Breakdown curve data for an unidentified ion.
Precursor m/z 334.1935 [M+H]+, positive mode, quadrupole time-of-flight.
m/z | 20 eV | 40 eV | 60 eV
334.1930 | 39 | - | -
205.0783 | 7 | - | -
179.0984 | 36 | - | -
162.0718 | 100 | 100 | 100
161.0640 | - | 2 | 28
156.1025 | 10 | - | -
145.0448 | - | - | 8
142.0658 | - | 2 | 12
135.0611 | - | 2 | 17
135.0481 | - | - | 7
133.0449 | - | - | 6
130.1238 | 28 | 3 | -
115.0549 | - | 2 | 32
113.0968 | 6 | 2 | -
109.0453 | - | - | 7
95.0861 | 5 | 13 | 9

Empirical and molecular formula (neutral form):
C18H24FN3O2
Enter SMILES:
CC1CC(CNC(=O)NCCc2c[nH]c3ccc(F)cc23)CCO1
